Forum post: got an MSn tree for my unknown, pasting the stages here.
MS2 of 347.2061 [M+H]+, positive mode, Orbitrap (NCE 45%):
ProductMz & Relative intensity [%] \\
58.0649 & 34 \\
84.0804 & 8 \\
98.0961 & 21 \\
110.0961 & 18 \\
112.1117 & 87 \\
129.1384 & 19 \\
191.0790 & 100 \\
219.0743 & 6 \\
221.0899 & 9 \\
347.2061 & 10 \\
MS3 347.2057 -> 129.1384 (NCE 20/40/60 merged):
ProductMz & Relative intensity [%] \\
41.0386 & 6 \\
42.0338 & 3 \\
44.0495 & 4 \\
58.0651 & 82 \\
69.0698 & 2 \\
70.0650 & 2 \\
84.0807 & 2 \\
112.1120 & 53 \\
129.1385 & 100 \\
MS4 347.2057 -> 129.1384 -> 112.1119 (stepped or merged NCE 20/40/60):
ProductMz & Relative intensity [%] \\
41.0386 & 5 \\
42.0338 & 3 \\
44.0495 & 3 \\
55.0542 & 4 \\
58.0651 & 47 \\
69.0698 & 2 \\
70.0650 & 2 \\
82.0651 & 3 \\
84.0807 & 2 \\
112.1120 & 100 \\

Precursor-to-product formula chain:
C16H26F3N4O+ -(C9H9F3N2O)-> C7H17N2+ -(H3N)-> C7H14N+
MolecularFormula: C16H25F3N4O. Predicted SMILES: c1(C)nn(CC(F)(F)F)c(C)c1CC(=O)NCC1CCCN(C)C1.
